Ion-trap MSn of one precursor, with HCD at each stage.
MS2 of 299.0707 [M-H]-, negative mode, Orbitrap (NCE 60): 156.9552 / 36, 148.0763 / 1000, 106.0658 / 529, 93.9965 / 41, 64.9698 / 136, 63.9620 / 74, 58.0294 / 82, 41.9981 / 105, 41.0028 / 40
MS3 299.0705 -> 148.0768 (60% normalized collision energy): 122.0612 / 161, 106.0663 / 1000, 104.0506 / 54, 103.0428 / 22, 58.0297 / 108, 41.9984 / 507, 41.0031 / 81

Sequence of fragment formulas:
C12H15N2O5S- -(C3H5NO4S)-> C9H10NO-
So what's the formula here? C12H16N2O5S. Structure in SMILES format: O=C(C)Nc1ccc(C)c(S(=O)(=O)N(C)CC(=O)O)c1.
